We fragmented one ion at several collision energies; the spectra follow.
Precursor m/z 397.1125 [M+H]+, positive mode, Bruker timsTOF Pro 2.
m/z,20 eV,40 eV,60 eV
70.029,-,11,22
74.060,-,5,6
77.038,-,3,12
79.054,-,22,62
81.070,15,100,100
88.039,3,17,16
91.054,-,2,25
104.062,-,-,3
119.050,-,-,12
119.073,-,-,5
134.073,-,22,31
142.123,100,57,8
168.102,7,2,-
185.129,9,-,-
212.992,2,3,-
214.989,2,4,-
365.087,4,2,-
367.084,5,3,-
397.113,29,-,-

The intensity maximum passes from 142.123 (C8H16NO+) at low energy to 81.070 (C6H9+) at high energy.
Question: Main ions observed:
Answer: 142.123 C8H16NO+; 134.073 C9H10O+; 119.050 C8H7O+; 91.054 C7H7+; 88.039 C3H6NO2+; 81.070 C6H9+; 79.054 C6H7+; 77.038 C6H5+
Question: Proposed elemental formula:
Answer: C18H25BrN2O3
Question: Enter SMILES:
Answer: COCC(NC(=O)N1CCOCC2(CCC2)C1)c1cccc(Br)c1
